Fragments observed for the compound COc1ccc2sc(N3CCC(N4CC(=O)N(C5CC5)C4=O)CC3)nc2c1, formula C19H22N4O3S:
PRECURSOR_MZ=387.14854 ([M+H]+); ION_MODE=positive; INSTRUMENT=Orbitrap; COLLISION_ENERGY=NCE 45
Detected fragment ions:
质荷比, 相对强度, 归属
193.04298, 100, C9H9N2OS+
247.09015, 50, C13H15N2OS+
387.14841, 21, C19H23N4O3S+
219.05887, 15, C11H11N2OS+
179.08160, 6, C9H11N2O2+
207.11296, 4, C11H15N2O2+
